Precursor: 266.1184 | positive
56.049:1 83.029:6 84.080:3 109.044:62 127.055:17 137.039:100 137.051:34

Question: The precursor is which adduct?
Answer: [M+H]+
Question: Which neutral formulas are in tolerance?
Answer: C12H18F3NS (-0.3 ppm), C14H16FNO3 (-1.1 ppm), C7H16FN7OS (-3.7 ppm); 10 CHNOPSFCl formulas within 5 ppm
Question: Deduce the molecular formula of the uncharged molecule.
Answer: C14H16FNO3
Question: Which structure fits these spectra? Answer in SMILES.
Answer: Cc1cc(C(=O)N2CCCC(C(=O)O)C2)ccc1F
Question: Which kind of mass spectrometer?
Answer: Orbitrap ID-X
Question: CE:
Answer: 60% (normalized)
